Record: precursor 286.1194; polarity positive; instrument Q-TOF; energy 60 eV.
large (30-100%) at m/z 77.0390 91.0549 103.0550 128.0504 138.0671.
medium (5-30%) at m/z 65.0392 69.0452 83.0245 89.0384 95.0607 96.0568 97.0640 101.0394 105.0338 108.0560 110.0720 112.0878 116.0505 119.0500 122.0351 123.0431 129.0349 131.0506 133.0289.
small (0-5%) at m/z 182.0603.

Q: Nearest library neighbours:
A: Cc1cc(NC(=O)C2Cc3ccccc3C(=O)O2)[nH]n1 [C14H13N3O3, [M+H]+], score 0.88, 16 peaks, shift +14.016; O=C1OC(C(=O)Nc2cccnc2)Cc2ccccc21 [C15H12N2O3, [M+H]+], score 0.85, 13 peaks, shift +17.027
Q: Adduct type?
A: [M+H]+
Q: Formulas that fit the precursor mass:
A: C15H15N3O3 (+2.7 ppm), C12H22ClF2NS (-2.9 ppm), C13H12FN7 (-6.0 ppm); 29 CHNOPSFCl formulas within 10 ppm
Q: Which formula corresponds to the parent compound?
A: C15H15N3O3
Q: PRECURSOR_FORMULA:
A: C15H16N3O3+
Q: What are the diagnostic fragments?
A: 91.0549 = benzyl/tropylium, 77.0390 = phenyl
Q: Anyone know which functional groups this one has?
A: lactone; amide; benzene ring; pyrazole
Q: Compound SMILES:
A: Cc1cc(NC(=O)C2Cc3ccccc3C(=O)O2)n(C)n1
